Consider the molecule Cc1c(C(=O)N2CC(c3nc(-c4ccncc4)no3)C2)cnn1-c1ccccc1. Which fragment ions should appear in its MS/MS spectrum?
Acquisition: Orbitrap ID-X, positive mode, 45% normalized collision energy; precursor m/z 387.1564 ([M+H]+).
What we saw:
mz	185.0711	174.0663	135.0439	121.0394	120.0552
Abundance	6	100	2	13	5
label	C11H9N2O+	C9H8N3O+	-	C6H5N2O+	C6H6N3+
